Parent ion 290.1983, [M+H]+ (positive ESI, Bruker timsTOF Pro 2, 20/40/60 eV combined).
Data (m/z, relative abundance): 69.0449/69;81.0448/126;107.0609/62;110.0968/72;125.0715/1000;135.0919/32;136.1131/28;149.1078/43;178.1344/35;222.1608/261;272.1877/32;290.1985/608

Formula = C15H23N5O
Rdbe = 7
Smiles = OC(CN1CCC(Cn2cccn2)CC1)Cn1cccn1
Name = 1-(1H-pyrazol-1-yl)-3-{4-[(1H-pyrazol-1-yl)methyl]piperidin-1-yl}propan-2-ol
